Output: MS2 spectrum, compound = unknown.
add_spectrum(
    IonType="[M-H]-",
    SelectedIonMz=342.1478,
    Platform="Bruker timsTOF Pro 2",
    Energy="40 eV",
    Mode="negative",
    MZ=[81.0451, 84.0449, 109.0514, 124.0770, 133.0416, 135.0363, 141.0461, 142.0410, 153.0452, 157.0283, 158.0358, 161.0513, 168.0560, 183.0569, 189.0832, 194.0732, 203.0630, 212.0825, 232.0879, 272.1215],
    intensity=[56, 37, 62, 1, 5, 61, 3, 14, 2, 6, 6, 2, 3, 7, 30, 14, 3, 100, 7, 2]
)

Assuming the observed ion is [M-H]-, M is 342.1478 + 1.0073 = 343.1551 Da.
How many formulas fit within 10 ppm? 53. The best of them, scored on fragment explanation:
C16H26NO5P +0.6 ppm, 85%
C9H26N7O3PS -1.4 ppm, 79%
C16H18FN7O -1.8 ppm, 100%
C10H25N5O6S +7.3 ppm, 78%
C16H21N7S -8.3 ppm, 78%
m/z 81.0451 fits C16H18FN7O (as C4H5N2-) and rules out C16H26NO5P.
Selected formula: C16H18FN7O (error -1.8 ppm, RDBE 11).
Annotated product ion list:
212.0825 C12H10N3O-, loss of C4H7FN4
189.0832 C11H10FN2-, loss of C5H7N5O
183.0569 C11H7N2O-, loss of C5H10FN5
135.0363 C7H4FN2-, loss of C9H13N5O
109.0514 C4H5N4-, loss of C12H12FN3O
84.0449 C4H6NO-, loss of C12H11FN6
81.0451 C4H5N2-, loss of C12H12FN5O
The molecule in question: 1-(4-cyano-2-fluorophenyl)-N-[2-(1H-1,2,3,4-tetrazol-5-yl)propan-2-yl]pyrrolidine-3-carboxamide (C16H18FN7O), SMILES CC(C)(NC(=O)C1CCN(c2ccc(C#N)cc2F)C1)c1nnn[nH]1.
